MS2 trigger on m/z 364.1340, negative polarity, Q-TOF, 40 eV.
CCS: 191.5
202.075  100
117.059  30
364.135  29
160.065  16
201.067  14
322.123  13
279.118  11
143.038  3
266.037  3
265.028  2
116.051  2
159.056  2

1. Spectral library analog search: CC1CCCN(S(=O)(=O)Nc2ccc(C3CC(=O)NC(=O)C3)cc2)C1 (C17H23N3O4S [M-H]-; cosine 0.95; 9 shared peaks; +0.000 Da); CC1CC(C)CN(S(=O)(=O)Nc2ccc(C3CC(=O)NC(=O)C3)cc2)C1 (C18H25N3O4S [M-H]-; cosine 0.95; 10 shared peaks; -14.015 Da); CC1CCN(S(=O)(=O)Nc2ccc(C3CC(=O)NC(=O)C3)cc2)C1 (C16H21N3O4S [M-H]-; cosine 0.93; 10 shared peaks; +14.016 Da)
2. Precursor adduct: [M-H]-
3. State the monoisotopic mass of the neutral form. 365.1409
4. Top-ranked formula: C17H23N3O4S
5. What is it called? N-[4-(2,6-dioxopiperidin-4-yl)phenyl]-4-methylpiperidine-1-sulfonamide
6. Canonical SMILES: CC1CCN(S(=O)(=O)Nc2ccc(C3CC(=O)NC(=O)C3)cc2)CC1
